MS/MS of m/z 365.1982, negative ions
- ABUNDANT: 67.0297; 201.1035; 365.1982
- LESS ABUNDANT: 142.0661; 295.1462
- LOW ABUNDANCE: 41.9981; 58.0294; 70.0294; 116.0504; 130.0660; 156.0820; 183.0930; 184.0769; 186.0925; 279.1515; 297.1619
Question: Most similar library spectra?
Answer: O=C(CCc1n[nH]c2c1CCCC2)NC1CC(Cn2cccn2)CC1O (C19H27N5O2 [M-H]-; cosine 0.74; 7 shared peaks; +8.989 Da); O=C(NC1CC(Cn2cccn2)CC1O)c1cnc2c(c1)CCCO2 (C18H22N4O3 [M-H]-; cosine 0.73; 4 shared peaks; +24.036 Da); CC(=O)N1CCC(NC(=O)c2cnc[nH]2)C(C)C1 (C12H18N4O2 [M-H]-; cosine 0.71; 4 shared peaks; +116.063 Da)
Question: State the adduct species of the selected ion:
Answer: [M-H]-
Question: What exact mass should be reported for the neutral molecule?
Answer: 366.2056
Question: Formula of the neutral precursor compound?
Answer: C21H26N4O2
Question: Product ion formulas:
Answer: 201.1035 C12H13N2O-, 184.0769 C12H10NO-, 142.0661 C10H8N-, 116.0504 C8H6N-, 67.0297 C3H3N2-, 58.0294 C2H4NO-, 41.9981 CNO-
Question: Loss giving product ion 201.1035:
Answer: C9H12N2O
Question: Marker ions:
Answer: 41.9981 = cyanate
Question: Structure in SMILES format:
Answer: O=C(CCCc1c[nH]c2ccccc12)NC1CC(Cn2ccnc2)CC1O
Question: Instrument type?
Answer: Orbitrap ID-X
Question: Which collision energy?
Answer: merged NCE 20/45/60
